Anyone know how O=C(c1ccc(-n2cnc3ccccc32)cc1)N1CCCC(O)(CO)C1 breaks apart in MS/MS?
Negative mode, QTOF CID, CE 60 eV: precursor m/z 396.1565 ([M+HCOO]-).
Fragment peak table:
315.161	7
314.123	5
300.113	7	C19H14N3O-
297.103	12	C20H13N2O-
284.083	11	C18H10N3O-
248.079	6
219.090	15
207.090	6	C11H13NO3-
193.077	100	C13H9N2-
165.106	5
117.046	86	C7H5N2-
71.014	4	C3H3O2-
